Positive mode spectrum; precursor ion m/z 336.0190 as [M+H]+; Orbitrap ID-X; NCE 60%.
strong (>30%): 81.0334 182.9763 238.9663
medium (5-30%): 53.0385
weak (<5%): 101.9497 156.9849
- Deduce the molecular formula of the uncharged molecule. C16H11Cl2NO3
- Assigned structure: O=C(NCc1ccco1)c1ccc(-c2ccc(Cl)c(Cl)c2)o1
